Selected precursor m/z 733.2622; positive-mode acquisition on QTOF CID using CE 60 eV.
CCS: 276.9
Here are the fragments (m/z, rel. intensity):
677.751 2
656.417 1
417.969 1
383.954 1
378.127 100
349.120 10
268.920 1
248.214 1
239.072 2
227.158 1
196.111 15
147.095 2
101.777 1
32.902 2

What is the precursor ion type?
[2M+Na]+
Formula:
C19H21N3O2S
What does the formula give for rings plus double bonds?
11
Structural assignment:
N1(C(=O)Nc2nc3c(s2)COCC3)Cc2ccccc2C2(CCC2)C1
